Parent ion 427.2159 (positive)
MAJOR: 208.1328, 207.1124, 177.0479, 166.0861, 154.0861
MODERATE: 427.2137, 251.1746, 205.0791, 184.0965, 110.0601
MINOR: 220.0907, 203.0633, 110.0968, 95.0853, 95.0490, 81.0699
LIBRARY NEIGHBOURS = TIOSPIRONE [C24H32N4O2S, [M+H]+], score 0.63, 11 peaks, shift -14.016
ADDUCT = [M+H]+
NEUTRAL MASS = 426.2089
CANDIDATE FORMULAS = C23H30N4O2S (-0.8 ppm), C14H32FN8O2PS (-1.0 ppm), C18H34O11 (-3.5 ppm), C23H27FN4O3 (+4.5 ppm); 61 CHNOPSFCl formulas within 5 ppm
FORMULA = C23H30N4O2S
FRAGMENTS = 208.1328 C12H18NO2+, 207.1124 C11H15N2O2+, 177.0479 C9H9N2S+, 166.0861 C9H12NO2+, 154.0861 C8H12NO2+
SMILES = c12ccccc1c(N1CCN(CCCCN3C(=O)C4CCCCC4C3=O)CC1)ns2
NAME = Perospirone
INSTRUMENT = Orbitrap ID-X
COLLISION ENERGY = 45% (normalized)
